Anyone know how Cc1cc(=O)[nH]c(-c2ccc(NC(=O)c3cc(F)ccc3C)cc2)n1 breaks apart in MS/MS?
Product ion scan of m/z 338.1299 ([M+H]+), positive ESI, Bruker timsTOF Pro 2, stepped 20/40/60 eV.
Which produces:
major [> 30 %]: 338.1307	137.0401	109.0451
moderate [5–30 %]: 255.0931	120.0446	84.0446
minor [≤ 5 %]: 203.0821	83.0293
CCS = 189.4
